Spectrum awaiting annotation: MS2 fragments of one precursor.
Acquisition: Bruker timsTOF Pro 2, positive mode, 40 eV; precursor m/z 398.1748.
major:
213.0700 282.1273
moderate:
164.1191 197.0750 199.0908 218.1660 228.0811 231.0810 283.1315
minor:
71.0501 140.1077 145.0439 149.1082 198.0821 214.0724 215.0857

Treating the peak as [M+H]+ leaves a neutral of 398.1748 - 1.0073 = 397.1675 Da.
Mass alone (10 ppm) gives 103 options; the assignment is C18H27N3O5S, error +1.0 ppm, RDBE 7.
Given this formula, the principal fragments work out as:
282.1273 C13H20N3O2S+, loss of C5H8O3
197.0750 C9H13N2OS+, loss of C9H15NO4
145.0439 C5H9N2OS+, loss of C13H19NO4
140.1077 C8H14NO+, loss of C10H14N2O4S
71.0501 C4H7O+, loss of C14H21N3O4S
Fragment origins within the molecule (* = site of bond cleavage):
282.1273 *C1CCN(S(=O)(=O)c2cn(CC3CC3)c(CC)n2)C1*
140.1077 *C1C(C2CCCO2)CCN1*
71.0501 *C1CCCO1
Record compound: 1-{[1-(cyclopropylmethyl)-2-ethyl-1H-imidazol-4-yl]sulfonyl}-3-(oxolan-2-yl)pyrrolidine-2-carboxylic acid [C18H27N3O5S] CCc1nc(S(=O)(=O)N2CCC(C3CCCO3)C2C(=O)O)cn1CC1CC1
